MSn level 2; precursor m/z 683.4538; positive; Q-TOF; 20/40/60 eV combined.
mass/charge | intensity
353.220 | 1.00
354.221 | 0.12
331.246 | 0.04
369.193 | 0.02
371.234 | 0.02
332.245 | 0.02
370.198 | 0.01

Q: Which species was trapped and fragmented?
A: [2M+Na]+
Q: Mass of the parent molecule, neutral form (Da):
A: 330.2307
Q: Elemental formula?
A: C20H30N2O2
Q: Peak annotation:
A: 353.220 C20H30N2NaO2+
